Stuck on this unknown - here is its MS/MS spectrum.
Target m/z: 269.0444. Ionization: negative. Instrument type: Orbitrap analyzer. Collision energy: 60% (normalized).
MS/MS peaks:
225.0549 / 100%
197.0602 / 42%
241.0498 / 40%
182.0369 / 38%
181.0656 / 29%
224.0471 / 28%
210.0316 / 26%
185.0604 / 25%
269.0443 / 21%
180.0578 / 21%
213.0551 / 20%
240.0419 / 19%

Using [M-H]-, the arithmetic 269.0444 + 1.0073 gives 270.0517 Da for M.
For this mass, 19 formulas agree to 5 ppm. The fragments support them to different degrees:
C7H14N2O7S -1.8 ppm, 100%
C13H12F2O2S -3.4 ppm, 100%
C15H10O5 -4.2 ppm, 100%
Fragment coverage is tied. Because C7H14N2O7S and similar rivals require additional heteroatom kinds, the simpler C15H10O5 is chosen (-4.2 ppm; RDBE 11).
Major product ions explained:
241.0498 C14H9O4-, loss of carbon monoxide (CO)
225.0549 C14H9O3-, loss of CO2
224.0471 C14H8O3-, loss of CHO2
210.0316 C13H6O3-, loss of C2H3O2
197.0602 C13H9O2-, loss of C2O3
185.0604 C12H9O2-, loss of C3O3
182.0369 C12H6O2-, loss of C3H3O3
181.0656 C13H9O-, loss of C2O4
180.0578 C13H8O-, loss of C2HO4
The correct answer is emodin, C15H10O5, SMILES c1c(O)cc(O)c2c1C(=O)c1cc(C)cc(O)c1C2=O.
From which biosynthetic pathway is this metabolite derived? Polyketides; Polycyclic aromatic polyketides; Anthraquinones and anthrones
